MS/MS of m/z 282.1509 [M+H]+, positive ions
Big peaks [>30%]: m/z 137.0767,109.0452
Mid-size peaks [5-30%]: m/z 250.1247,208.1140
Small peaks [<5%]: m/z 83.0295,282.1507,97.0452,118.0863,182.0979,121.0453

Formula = C15H20FNO3
Fragments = 250.1247 C14H17FNO2+; 208.1140 C12H15FNO+; 137.0767 C9H10F+; 109.0452 C7H6F+
Diagnostic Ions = 109.0452 = fluorobenzyl
Smiles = c1cc(C(C)(C)C(=O)NC(C)CC(=O)OC)ccc1F
Instrument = Bruker timsTOF Pro 2
Collision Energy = stepped 20/40/60 eV
Ccs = 162.4
